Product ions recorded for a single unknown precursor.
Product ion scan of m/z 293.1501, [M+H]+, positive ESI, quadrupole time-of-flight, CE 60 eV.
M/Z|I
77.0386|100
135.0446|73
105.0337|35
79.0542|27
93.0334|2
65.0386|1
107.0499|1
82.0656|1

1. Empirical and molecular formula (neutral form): C15H20N2O4
2. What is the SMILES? COCC1(C(N)=O)CCCN1Cc1cccc2c1OCO2
